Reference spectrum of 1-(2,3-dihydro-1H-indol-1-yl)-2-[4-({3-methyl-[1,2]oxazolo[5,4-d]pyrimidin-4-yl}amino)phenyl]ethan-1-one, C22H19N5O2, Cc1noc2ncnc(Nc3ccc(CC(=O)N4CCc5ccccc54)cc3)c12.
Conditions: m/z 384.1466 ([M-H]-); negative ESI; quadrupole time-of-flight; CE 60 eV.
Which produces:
m/z 167.0492 (33), m/z 168.0578 (120), m/z 195.0440 (81), m/z 196.0514 (55) "C11H6N3O-"
m/z 222.0547 (295), m/z 223.0628 (999) "C12H7N4O-", m/z 237.0778 (27) "C13H9N4O-", m/z 238.0858 (53)
CCS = 200.6
